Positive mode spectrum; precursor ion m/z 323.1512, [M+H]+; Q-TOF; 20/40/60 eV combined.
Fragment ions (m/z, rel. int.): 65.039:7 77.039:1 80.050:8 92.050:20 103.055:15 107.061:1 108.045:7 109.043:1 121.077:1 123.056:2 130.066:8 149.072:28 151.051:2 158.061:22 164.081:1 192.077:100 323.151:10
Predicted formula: C18H18N4O2. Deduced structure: Cc1ccc2cc(C(=O)N3CCc4c(ncn(C)c4=O)C3)[nH]c2c1.
